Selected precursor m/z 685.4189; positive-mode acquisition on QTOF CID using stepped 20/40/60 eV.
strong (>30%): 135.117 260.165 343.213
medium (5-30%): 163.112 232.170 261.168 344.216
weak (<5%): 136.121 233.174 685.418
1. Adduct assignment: [2M+H]+
2. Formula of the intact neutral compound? C19H26N4O2
3. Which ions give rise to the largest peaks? 343.213 C19H27N4O2+, 260.165 C16H22NO2+, 232.170 C15H22NO+, 163.112 C11H15O+, 135.117 C10H15+
4. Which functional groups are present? amide, pyrrolidine, pyrazole
5. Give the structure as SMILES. O=C(Nc1cn[nH]c1)C1CCCN1C(=O)C12CC3CC(CC(C3)C1)C2
